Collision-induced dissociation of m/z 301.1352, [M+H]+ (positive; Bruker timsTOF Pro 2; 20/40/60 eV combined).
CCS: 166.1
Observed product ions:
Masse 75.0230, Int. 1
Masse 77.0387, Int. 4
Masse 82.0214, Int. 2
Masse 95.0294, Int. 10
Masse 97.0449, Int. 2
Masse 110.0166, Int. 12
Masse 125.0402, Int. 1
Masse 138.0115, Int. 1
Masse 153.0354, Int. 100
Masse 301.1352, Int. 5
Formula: C17H17FN2O2
Smiles: COc1ccc(C(=O)N(Cc2ccccn2)C2CC2)c(F)c1
